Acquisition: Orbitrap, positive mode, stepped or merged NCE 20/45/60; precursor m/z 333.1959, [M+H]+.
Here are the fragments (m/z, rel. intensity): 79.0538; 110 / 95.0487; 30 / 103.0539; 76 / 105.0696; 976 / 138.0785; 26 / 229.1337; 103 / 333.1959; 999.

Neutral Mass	332.1889
Precursor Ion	C22H25N2O+
Fragments	229.1337 C14H17N2O+; 105.0696 C8H9+; 79.0538 C6H7+
Formula	C22H24N2O
Rdbe	12
Groups	aniline nitrogen; benzene ring; pyridine
Smiles	c1ccccc1CCn1c(C)cc(NCCc2ccccc2)cc1=O
